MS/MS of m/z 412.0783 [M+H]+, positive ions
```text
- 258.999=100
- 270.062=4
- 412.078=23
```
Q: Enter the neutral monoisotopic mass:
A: 411.0711
Q: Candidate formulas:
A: C20H17N3O3S2 (-0.3 ppm), C18H17ClF2N3O2P (-1.2 ppm), C20H15ClFN5S (-2.6 ppm); 112 CHNOPSFCl formulas within 5 ppm
Q: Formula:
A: C20H17N3O3S2
Q: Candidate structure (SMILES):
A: c1(N)c(C(=O)Nc2cc(OC)ccc2OC)sc2nc(-c3cccs3)ccc12
Q: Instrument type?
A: Orbitrap ID-X
Q: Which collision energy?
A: NCE 20%
